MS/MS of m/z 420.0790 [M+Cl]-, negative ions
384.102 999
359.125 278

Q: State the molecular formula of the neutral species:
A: C19H19N3O4S
Q: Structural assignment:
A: c1ccsc1C(=O)NC1CC2CC1N(C(=O)Nc1ccc3c(c1)OCO3)C2
Q: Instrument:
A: Orbitrap ID-X
Q: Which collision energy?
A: NCE 20
